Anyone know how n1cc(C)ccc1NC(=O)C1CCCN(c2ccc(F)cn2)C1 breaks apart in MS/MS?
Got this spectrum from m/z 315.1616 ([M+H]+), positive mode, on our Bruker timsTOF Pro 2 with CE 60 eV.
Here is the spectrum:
mz,intensity
92.050,30
96.025,82
109.076,18
121.077,12
123.036,16
125.052,63
131.061,13
137.052,37
139.067,26
150.059,11
151.067,100
179.098,39
